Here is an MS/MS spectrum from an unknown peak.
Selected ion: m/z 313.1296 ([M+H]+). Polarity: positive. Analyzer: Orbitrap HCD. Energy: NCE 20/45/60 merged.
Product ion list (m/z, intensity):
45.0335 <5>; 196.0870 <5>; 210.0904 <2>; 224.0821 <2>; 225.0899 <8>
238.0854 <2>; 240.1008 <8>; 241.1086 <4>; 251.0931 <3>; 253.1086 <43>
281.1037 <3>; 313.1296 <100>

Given [M+H]+, one obtains M = 313.1296 - 1.0073 = 312.1223 Da.
Of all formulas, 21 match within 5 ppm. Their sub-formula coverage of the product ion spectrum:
C16H16N4O3 +0.3 ppm, 100%
C11H17ClN8O +3.0 ppm, 92%
C10H17N8O2P +3.6 ppm, 97%
C11H16F4N4O2 +4.4 ppm, 90%
Taking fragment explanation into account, C16H16N4O3 ranks highest (+0.3 ppm; RDBE 11).
Reading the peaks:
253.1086 C14H13N4O+, loss of C2H4O2
241.1086 C13H13N4O+, loss of C3H4O2
196.0870 C12H10N3+, loss of C4H7NO3
45.0335 C2H5O+, loss of C14H12N4O2
The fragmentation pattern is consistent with COCC(=O)Nc1ccc(-c2cn3nc(OC)ccc3n2)cc1, formula C16H16N4O3.
Isomers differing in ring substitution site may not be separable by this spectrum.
